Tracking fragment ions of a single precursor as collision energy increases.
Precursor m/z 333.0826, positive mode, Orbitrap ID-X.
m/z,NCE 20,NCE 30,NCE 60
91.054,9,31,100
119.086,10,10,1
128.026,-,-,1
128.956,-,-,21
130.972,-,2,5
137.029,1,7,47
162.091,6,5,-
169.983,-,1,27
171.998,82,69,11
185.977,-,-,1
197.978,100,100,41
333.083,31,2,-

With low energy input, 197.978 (C8H5ClNOS+) is the prominent product ion; with high energy input, 91.054 (C7H7+) is.
1. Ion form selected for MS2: [M+H]+
2. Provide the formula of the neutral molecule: C17H17ClN2OS
3. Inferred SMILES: CC(CNC(=O)c1cc2sc(Cl)cc2n1C)c1ccccc1
